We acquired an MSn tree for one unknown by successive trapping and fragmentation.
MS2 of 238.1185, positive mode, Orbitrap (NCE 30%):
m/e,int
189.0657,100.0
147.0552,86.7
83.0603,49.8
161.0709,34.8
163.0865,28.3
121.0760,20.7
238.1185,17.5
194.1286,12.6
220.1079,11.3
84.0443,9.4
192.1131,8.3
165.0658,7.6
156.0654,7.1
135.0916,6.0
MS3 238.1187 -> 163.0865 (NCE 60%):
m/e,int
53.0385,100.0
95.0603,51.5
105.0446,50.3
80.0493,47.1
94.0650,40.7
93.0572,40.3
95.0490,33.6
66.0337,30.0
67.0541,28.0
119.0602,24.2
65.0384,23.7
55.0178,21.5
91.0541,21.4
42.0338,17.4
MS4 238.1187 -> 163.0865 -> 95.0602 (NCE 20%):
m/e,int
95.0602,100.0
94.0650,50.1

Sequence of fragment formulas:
C11H16N3O3+ -(C2H5NO2)-> C9H11N2O+ -(C4H4O)-> C5H7N2+
{"adduct": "[M+H]+", "formula": "C11H15N3O3", "smiles": "CN1C(=O)CCC(C(=O)O)C1c1ccnn1C"}
